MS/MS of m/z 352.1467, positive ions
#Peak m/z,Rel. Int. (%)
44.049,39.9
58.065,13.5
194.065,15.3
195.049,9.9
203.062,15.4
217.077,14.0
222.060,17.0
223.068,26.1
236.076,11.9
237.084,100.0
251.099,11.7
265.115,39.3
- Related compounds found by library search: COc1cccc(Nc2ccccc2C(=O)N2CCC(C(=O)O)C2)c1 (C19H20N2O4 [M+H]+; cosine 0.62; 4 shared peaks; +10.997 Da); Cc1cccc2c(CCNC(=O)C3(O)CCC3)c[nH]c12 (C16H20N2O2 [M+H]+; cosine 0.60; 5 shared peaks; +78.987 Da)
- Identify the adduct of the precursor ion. [M+H]+
- Which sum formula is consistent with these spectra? C17H19F2N3O3
- Assign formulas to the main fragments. 265.115 C14H15F2N2O+; 237.084 C12H11F2N2O+; 44.049 C2H6N+
- How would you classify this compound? Quinolines and derivatives / Quinoline carboxylic acids
- Identify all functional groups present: carboxylic acid, secondary amine, aniline nitrogen, benzene ring, pyridine, piperazine, aryl fluoride
- In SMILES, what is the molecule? CCn1cc(C(=O)O)c(=O)c2cc(F)c(N3CCNC(C)C3)c(F)c21
- State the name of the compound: lomefloxacin
- MS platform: Orbitrap ID-X
- Collision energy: NCE 60%
